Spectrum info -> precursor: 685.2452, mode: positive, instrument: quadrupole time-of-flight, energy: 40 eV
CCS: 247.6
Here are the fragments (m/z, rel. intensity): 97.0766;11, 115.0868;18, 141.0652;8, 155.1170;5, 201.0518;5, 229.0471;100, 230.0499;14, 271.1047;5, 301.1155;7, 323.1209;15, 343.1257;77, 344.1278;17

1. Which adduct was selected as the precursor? [2M+H]+
2. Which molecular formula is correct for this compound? C16H17F3N2O3
3. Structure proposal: FC(F)(F)c1ccc(OCC=C)c(C(=O)N2CCNC(=O)CC2)c1
